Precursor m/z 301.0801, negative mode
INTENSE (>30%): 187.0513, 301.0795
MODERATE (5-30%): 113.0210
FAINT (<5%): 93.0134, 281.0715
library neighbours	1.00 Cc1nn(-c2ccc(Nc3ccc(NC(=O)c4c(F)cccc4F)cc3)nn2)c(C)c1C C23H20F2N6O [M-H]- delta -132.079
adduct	[M-H]-
neutral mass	302.0867
formula	C16H12F2N2O2
fragments	187.0513 C10H7N2O2-; 113.0210 C6H3F2-
smiles	O=C1CCc2cc(NC(=O)c3ccc(F)cc3F)ccc2N1
instrument	Bruker timsTOF Pro 2
collision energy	20 eV
ccs	171.0
